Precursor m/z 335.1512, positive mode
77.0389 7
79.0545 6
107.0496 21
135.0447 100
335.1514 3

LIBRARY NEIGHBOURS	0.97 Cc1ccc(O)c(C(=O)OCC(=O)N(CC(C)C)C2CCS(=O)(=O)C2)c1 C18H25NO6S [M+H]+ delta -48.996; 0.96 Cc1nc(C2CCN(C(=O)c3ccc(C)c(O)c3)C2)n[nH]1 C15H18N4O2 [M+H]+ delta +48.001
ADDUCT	[M+H]+
FORMULA	C19H18N4O2
PRECURSOR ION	C19H19N4O2+
RDBE	13
SMILES	Cc1ccc(C(=O)N2CCn3c(nnc3-c3ccccc3)C2)cc1O
INSTRUMENT	Bruker timsTOF Pro 2
COLLISION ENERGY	40 eV
CCS	185.8
